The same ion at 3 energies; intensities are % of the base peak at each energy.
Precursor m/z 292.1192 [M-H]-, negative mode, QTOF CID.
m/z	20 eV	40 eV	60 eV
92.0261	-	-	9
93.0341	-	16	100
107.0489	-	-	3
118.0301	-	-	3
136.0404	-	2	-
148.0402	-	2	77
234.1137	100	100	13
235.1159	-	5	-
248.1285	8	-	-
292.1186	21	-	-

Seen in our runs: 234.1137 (C13H16NO3-) tops the low-energy scan, 93.0341 (C6H5O-) tops the high-energy scan.
{"fragments": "234.1137 C13H16NO3-, 148.0402 C8H6NO2-, 93.0341 C6H5O-", "formula": "C15H19NO5", "smiles": "O=C(O)COc1cccc(C(=O)NCC2CCCOC2)c1"}
